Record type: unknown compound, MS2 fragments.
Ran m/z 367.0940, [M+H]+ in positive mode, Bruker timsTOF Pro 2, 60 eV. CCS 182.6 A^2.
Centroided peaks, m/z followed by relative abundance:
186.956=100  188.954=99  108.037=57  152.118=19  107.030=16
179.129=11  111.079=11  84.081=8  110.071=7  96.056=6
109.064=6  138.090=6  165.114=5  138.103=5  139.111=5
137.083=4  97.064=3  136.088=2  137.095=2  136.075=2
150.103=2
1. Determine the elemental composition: C16H20BrFN4
2. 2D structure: CC(C)Cc1nnc2n1CCN(Cc1ccc(Br)c(F)c1)C2
